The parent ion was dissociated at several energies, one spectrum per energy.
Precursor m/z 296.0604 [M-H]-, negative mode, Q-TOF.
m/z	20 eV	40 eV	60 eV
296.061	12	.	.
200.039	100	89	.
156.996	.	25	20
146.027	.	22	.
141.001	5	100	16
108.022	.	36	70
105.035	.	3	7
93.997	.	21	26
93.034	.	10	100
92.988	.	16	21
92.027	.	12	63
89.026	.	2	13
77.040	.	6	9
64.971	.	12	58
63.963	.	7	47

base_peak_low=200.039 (C8H10NO3S-); base_peak_high=93.034 (C6H5O-)
Question: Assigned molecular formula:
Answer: C13H15NO5S
Question: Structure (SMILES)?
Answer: CC#CCN(C)S(=O)(=O)c1ccc(C(=O)O)cc1OC
